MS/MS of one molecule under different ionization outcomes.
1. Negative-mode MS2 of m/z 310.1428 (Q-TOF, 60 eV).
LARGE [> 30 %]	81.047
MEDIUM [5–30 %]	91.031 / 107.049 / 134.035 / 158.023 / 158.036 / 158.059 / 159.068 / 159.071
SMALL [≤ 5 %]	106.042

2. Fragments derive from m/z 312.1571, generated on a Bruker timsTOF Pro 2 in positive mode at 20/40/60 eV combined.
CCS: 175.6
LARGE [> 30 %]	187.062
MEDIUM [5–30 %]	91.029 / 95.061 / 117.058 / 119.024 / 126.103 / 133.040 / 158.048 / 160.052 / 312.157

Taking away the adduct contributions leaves 311.1501 from 310.1428 as [M-H]-, 311.1498 from 312.1571 as [M+H]+.
{"formula": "C15H17N7O", "fragments": "from the [M+H]+ precursor, 187.062 C9H7N4O+; 133.040 C7H5N2O+; 126.103 C6H12N3+; 119.024 C6H3N2O+; 95.061 C5H7N2+", "smiles": "CN(Cc1cnn(C)c1)C(=O)Nc1ccc(-n2cccn2)nc1"}
